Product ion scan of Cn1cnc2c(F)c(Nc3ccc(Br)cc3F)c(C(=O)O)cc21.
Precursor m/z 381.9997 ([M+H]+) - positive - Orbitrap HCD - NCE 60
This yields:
109.0321 [3]
147.0553 [3]
149.0509 [100]
150.0587 [14]
160.9396 [16]
187.9506 [41]
224.0621 [4]
238.0776 [5]
239.0854 [11]
242.0525 [2]
244.0685 [2]
259.0917 [4]
270.0475 [36]
285.0710 [56]
302.9805 [3]
322.9866 [18]
338.0099 [6]
